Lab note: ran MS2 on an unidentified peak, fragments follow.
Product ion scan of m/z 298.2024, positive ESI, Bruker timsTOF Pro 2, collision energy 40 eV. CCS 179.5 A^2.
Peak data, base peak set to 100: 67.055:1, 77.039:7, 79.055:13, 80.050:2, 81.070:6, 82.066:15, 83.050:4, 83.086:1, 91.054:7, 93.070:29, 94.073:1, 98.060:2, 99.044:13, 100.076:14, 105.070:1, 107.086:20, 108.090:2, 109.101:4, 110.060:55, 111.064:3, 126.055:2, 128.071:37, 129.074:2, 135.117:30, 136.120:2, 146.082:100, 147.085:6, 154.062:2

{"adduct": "[M+H]+", "formula": "C16H27NO4", "smiles": "C1CCC(CCCC(=O)N2CCC(O)(C(=O)O)CC2)CC1"}
